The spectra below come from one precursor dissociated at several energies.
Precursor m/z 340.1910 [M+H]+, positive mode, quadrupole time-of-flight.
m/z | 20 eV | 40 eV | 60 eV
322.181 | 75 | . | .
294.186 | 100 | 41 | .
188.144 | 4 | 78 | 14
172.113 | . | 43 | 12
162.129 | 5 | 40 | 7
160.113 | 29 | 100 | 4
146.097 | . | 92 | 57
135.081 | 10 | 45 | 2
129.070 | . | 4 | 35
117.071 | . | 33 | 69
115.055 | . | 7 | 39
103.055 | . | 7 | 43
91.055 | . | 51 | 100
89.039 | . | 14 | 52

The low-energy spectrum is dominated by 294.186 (C20H24NO+), the high-energy spectrum by 91.055 (C7H7+).
Q: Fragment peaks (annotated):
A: 322.181 C21H24NO2+, 294.186 C20H24NO+, 188.144 C13H18N+, 172.113 C12H14N+, 162.129 C11H16N+, 160.113 C11H14N+, 146.097 C10H12N+, 135.081 C9H11O+
Q: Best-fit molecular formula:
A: C21H25NO3
Q: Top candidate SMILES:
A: C1CC(c2ccccc2)CCN1C(=O)C(C)Oc1cccc(CO)c1
